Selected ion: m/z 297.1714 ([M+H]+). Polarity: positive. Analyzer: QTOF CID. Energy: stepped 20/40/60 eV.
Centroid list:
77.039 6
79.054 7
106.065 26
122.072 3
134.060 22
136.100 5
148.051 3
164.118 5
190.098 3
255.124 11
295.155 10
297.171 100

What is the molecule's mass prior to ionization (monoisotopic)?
296.1637
Precursor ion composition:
C17H21N4O+
Note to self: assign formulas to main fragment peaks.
255.124 C14H15N4O+; 134.060 C8H8NO+; 106.065 C7H8N+
What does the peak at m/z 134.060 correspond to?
C8H8NO+
Identify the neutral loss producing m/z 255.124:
C3H6
Neutral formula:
C17H20N4O
What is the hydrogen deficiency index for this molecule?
10
What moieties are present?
amide; aniline nitrogen; pyridine; pyrrolidine
Predicted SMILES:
C1CCCN1c1ccc(NC(=O)c2ccc(C)nc2C)cn1
Structure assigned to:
2,6-dimethyl-N-[6-(pyrrolidin-1-yl)pyridin-3-yl]pyridine-3-carboxamide
